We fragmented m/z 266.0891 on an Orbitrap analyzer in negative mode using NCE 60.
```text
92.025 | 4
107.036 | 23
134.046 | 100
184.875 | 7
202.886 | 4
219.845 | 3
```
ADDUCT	[M-H]-
CANDIDATE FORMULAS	C10H13N5O4 (-1.4 ppm), C12H20Cl2FN (+2.6 ppm), C5H13F4N5O3 (+3.5 ppm), C11H14FN5S (+3.7 ppm); 8 CHNOPSFCl formulas within 5 ppm
FORMULA	C10H13N5O4
CLASS	Nucleosides, nucleotides, and analogues / Purine nucleosides
NP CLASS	Carbohydrates / Nucleosides
GROUPS	alcohol; imidazole; pyrimidine
SMILES	Nc1ncnc2c1ncn2C1OC(CO)C(O)C1O
REPORTED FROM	Crocus sativus, Ophiocordyceps sinensis, Panax ginseng, Isatis tinctoria and 56 more
